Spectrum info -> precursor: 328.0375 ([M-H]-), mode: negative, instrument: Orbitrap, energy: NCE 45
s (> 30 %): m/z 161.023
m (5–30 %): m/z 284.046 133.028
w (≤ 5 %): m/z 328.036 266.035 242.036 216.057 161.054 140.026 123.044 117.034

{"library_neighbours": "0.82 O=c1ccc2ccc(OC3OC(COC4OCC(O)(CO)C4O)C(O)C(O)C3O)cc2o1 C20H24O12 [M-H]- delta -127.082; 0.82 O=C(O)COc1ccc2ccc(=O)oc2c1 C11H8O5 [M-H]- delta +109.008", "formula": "C17H12ClNO4", "smiles": "Cc1ccc(Cl)cc1NC(=O)c1cc2ccc(O)cc2oc1=O", "name": "N-(5-chloro-2-methylphenyl)-7-hydroxy-2-oxo-2H-chromene-3-carboxamide"}
